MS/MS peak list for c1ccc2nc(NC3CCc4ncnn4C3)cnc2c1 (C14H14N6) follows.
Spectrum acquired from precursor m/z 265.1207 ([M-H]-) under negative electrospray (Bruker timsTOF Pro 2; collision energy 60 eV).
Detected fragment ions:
strong (> 30 %)	81.0331 [C3H3N3-],82.0411 [C3H4N3-],117.0456,143.0611 [C9H7N2-],144.0570 [C8H6N3-]
medium (5–30 %)	141.0455 [C9H5N2-],168.0572 [C10H6N3-]
weak (≤ 5 %)	96.0563 [C4H6N3-],102.0370,108.0546 [C5H6N3-],119.0349,182.0693
CCS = 161.4
